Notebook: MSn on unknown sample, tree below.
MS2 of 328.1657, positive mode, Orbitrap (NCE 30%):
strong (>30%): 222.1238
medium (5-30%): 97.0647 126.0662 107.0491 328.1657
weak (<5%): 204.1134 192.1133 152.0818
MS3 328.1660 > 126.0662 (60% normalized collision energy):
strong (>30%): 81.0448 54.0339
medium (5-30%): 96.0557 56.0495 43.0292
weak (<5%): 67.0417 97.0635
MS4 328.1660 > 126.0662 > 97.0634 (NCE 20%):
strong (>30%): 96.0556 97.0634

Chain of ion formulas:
C18H22N3O3+ -(C13H14O2)-> C5H8N3O+ -(CHO)-> C4H7N3+
ADDUCT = [M+H]+
FORMULA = C18H21N3O3
SMILES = N1(c2nccc(CO)n2)Cc2ccccc2OC2(CCOCC2)C1
NAME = (2-{4,5-dihydro-3H-spiro[1,4-benzoxazepine-2,4'-oxan]-4-yl}pyrimidin-4-yl)methanol
